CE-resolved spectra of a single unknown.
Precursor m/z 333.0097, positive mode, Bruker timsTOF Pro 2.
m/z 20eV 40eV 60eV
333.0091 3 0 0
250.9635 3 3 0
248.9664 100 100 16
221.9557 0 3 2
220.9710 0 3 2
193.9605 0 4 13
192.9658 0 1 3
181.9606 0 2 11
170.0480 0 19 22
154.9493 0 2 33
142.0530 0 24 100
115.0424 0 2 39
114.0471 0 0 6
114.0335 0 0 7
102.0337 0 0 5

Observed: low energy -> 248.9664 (C10H6BrN2O+) base peak; high energy -> 142.0530 (C9H6N2+) base peak.
Question: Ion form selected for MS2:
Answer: [M+H]+
Question: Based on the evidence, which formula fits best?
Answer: C12H9BrN6O
Question: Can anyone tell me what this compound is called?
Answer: 1-(4-bromophenyl)-N-(4H-1,2,4-triazol-3-yl)-1H-pyrazole-4-carboxamide
Question: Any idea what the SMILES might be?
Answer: O=C(Nc1nnc[nH]1)c1cnn(-c2ccc(Br)cc2)c1
